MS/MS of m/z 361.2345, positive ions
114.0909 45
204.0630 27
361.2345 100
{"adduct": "[M+H]+", "formula": "C18H28N6O2", "groups": "amide, tertiary amine, morpholine, pyrazole", "smiles": "Cn1cc(C(=O)Nc2cnn(CCN3CCOCC3)c2)c(C(C)(C)C)n1", "instrument": "Orbitrap ID-X", "collision_energy": "20% (normalized)"}
